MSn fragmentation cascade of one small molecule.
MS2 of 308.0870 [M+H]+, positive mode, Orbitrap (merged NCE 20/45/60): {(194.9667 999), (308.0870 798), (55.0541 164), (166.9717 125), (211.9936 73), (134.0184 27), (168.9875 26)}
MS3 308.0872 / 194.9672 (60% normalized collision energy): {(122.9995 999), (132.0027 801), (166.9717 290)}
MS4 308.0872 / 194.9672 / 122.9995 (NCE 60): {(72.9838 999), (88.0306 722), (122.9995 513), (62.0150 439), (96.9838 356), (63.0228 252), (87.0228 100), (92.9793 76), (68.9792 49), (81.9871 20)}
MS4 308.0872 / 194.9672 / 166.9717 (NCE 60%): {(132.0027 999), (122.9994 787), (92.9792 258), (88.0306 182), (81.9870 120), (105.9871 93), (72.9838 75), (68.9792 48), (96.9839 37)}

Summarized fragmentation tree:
C16H19ClNOS+, minus C7H15N gives C9H4ClOS+, minus CO gives C8H4ClS+
Q: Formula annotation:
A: C16H18ClNOS
Q: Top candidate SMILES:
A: CC1CCCC(C)N1C(=O)c1sc2ccccc2c1Cl
